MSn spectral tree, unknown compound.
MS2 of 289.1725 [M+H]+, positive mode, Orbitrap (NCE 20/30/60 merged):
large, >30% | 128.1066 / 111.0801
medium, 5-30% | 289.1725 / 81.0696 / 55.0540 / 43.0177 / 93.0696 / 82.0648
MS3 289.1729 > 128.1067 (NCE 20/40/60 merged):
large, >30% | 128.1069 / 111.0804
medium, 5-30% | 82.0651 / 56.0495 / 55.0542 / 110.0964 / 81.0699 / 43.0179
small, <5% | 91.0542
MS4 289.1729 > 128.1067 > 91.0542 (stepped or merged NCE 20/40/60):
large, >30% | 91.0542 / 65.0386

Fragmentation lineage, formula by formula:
C14H23F2N2O2+ -(C7H9F2NO)-> C7H14NO+ -(H7NO)-> C7H7+
Question: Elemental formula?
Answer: C14H22F2N2O2
Question: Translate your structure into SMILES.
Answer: O=C(NC1CCC(F)(F)CC1)NC1CC12CCOCC2
Question: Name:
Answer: 1-(4,4-difluorocyclohexyl)-3-{6-oxaspiro[2.5]octan-1-yl}urea
